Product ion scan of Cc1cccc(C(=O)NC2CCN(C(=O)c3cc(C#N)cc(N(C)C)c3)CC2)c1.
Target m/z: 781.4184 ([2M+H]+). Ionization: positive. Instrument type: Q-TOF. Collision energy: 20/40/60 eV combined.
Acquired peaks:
391.2130	100
119.0502	35
173.0729	3
255.1610	2
91.0531	2
